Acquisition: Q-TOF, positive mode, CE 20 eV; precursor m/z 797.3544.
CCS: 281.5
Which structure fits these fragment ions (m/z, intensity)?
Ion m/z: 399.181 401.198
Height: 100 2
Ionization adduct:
[2M+H]+
Candidate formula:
C24H22N4O2
